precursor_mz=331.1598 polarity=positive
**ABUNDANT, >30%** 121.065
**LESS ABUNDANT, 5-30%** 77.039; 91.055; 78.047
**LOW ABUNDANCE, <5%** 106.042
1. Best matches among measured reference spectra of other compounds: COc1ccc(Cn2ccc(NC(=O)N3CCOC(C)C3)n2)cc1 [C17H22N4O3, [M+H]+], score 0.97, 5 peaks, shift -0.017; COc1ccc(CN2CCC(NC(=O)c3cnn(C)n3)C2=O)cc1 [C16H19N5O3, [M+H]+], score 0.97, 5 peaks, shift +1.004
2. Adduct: [M+H]+
3. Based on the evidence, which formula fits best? C17H22N4OS
4. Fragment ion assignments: 121.065 C8H9O+, 91.055 C7H7+, 78.047 C6H6+, 77.039 C6H5+
5. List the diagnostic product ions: 121.065 = methoxybenzyl, 91.055 = benzyl/tropylium, 77.039 = phenyl
6. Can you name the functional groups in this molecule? methoxy; tertiary amine; benzene ring; piperazine
7. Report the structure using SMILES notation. COc1ccc(CN2CCN(c3nnc(C4CC4)s3)CC2)cc1
8. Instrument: Bruker timsTOF Pro 2
9. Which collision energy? 60 eV
10. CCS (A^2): 185.0
